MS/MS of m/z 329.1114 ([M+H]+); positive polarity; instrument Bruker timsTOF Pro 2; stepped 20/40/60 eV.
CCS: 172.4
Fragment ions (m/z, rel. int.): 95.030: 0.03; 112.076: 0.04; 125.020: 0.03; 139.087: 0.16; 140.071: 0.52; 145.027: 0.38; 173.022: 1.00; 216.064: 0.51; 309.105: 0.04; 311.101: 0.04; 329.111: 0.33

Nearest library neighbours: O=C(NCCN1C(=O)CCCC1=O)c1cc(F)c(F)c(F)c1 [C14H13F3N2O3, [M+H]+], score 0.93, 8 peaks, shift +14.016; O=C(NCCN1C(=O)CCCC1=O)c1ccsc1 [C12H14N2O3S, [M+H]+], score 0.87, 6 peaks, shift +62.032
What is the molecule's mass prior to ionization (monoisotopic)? 328.1035
Composition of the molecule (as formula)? C15H15F3N2O3
Which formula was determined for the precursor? C15H16F3N2O3+
Identify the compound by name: 3-(difluoromethyl)-N-[2-(2,6-dioxopiperidin-1-yl)ethyl]-2-fluorobenzamide
Which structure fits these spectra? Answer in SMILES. O=C(NCCN1C(=O)CCCC1=O)c1cccc(C(F)F)c1F
